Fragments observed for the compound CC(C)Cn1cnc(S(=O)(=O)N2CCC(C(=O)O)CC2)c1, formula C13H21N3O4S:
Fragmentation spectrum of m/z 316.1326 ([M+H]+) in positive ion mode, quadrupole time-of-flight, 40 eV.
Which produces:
Minor (up to 5%): 214.065 155.064 123.093 173.075 128.072 112.076 110.061
Moderate (5 to 30%): 216.081 160.018 130.992 82.066 84.082 270.129 171.060 205.066
Major (over 30%): 187.054
Collision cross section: 171.8
